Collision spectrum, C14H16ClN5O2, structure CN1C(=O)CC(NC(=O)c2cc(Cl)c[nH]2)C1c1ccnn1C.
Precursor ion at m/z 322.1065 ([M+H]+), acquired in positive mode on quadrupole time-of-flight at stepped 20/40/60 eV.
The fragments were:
MZ 83.0606 INT 10
MZ 95.0608 INT 15
MZ 96.0448 INT 12
MZ 99.9953 INT 11
MZ 113.0711 INT 16
MZ 119.0608 INT 7
MZ 121.0765 INT 10
MZ 127.9902 INT 39
MZ 136.0874 INT 10
MZ 138.1030 INT 25
MZ 164.0825 INT 27
MZ 178.0980 INT 39
MZ 195.1247 INT 100
MZ 240.0542 INT 14
MZ 322.1070 INT 20
